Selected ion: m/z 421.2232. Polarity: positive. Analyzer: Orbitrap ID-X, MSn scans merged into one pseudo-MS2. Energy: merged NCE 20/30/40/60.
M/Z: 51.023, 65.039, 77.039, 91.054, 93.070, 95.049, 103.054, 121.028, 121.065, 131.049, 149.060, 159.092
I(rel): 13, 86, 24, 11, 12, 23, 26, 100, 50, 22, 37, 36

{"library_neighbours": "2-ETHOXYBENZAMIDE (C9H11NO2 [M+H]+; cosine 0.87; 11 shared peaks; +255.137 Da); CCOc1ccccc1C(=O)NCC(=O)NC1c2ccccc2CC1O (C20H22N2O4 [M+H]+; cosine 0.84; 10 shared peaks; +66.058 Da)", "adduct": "[M+H]+", "formula": "C24H28N4O3", "precursor_ion": "C24H29N4O3+", "diagnostic_ions": "77.039 = phenyl", "smiles": "CCOc1ccccc1C(=O)N1CCCC1C(=O)NCc1nc2ccccc2n1CC"}
